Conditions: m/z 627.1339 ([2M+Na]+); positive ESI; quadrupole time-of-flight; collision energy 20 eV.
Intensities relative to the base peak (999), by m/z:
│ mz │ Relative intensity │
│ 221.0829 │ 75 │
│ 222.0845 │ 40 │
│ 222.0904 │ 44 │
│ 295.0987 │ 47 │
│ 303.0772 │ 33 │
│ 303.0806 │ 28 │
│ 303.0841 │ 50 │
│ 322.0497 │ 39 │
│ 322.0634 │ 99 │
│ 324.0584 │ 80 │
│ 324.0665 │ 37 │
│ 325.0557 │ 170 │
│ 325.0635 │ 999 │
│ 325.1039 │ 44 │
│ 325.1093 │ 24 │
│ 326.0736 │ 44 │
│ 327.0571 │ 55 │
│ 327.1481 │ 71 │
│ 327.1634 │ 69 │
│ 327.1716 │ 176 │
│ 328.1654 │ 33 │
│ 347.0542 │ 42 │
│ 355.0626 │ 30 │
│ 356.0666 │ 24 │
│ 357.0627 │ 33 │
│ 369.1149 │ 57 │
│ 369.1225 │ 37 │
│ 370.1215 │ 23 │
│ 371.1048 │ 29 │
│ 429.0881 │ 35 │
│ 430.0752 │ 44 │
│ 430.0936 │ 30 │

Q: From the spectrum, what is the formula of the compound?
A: C15H14N2O3S
